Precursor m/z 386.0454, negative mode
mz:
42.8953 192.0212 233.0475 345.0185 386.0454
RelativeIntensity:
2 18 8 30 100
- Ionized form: [M-H]-
- Give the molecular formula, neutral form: C19H15Cl2N3O2
- Resolved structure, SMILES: Cc1cc(C(=CNc2ccc(Cl)cc2)C(=O)Nc2ccc(Cl)cc2)on1
- Compound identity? CCMI
- Which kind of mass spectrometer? Orbitrap ID-X
- Collision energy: NCE 20%
